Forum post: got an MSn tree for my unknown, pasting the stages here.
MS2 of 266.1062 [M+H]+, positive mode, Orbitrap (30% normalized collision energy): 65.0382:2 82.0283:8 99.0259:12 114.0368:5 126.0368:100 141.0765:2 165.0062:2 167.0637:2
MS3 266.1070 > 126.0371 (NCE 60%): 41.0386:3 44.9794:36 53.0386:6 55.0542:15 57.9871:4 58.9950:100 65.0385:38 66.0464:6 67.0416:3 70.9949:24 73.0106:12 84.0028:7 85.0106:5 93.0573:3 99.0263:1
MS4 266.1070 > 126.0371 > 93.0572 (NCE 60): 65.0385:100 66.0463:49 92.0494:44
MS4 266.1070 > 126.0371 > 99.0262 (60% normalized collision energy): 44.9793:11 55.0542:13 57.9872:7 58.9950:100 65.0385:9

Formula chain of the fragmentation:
C11H16N5OS+ -(C5H8N4O)-> C6H8NS+ -(HS)-> C6H7N+
C11H16N5OS+ -(C5H8N4O)-> C6H8NS+ -(CHN)-> C5H7S+
What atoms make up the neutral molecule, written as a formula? C11H15N5OS. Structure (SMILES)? CCc1cnc(CN(C)C(=O)c2cnnn2C)s1. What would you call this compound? N-[(5-ethyl-1,3-thiazol-2-yl)methyl]-N,1-dimethyl-1H-1,2,3-triazole-5-carboxamide.
